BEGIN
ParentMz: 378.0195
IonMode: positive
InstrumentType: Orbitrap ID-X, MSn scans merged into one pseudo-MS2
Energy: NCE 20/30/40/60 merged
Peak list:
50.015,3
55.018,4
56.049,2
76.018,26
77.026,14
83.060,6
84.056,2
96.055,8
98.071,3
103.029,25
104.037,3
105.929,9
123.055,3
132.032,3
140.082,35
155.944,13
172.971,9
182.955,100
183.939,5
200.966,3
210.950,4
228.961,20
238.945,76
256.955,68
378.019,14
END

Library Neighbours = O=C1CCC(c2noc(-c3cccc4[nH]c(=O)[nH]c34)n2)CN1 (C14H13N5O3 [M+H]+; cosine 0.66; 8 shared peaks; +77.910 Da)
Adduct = [M+H]+
Formula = C14H12BrN5O3
Name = 6-bromo-4-[3-(6-oxopiperidin-3-yl)-1,2,4-oxadiazol-5-yl]-2,3-dihydro-1H-1,3-benzodiazol-2-one
Smiles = O=C1CCC(c2noc(-c3cc(Br)cc4[nH]c(=O)[nH]c34)n2)CN1
